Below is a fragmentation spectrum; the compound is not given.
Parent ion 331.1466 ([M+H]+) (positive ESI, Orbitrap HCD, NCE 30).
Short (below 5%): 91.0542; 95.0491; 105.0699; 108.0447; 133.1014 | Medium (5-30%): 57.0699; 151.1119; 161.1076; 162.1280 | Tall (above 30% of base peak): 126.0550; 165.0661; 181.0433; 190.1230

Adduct [M+H]+ -> M = 331.1466 - 1.0073 = 330.1393 Da
A 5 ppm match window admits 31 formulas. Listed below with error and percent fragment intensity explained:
C15H20F2N2O4 +0.6 ppm, 69%
C11H19FN8OS +2.0 ppm, 77%
C10H18N8O5 -2.1 ppm, 76%
C18H22N2O2S -2.7 ppm, 100%
With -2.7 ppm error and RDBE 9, C18H22N2O2S fits the fragments better than the alternatives.
So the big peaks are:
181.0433 C8H9N2OS+, loss of C10H14O
151.1119 C10H15O+, loss of C8H8N2OS
133.1014 C10H13+, loss of C8H10N2O2S
57.0699 C4H9+, loss of C14H14N2O2S; butyl cation
Each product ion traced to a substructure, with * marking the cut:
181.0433 *C(=S)N(C)c1cccc(OC)n1
151.1119 *Oc1cccc(C(C)(C)C)c1
133.1014 *c1cccc(C(C)(C)C)c1
57.0699 *C(C)(C)C
Conclusion: Pyributicarb, C18H22N2O2S, COc1cccc(N(C)C(=S)Oc2cccc(C(C)(C)C)c2)n1.
State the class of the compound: Phenylpropanes
